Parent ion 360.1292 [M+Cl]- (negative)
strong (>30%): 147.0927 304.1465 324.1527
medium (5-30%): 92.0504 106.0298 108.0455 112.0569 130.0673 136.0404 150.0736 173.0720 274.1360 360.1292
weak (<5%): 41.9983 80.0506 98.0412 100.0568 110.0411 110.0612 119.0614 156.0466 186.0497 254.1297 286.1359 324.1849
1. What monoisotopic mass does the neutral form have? 325.1602
2. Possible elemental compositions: C16H21F2N3O2 (-1.2 ppm), C13H28ClN3O2S (+2.2 ppm), C11H27N5O2S2 (-2.5 ppm), C18H25ClFNO (-3.3 ppm); 17 CHNOPSFCl formulas within 5 ppm
3. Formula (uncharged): C16H21F2N3O2
4. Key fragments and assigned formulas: 324.1527 C16H20F2N3O2-; 304.1465 C16H19FN3O2-; 147.0927 C9H11N2-
5. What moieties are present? alcohol; urea; pyridine; piperidine
6. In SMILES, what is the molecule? O=C(Nc1cnc2c(c1)CCCC2)N1CCC(F)(F)C(CO)C1
7. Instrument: Orbitrap ID-X, MSn scans merged into one pseudo-MS2
8. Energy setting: merged NCE 15/20/40/60
